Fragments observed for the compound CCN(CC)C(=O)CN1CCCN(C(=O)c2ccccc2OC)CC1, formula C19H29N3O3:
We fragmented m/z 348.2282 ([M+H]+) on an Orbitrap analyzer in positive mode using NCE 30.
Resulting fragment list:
135.0437 | 1.00; 192.1017 | 0.28
204.1017 | 0.39; 247.1441 | 0.57
348.2273 | 0.06
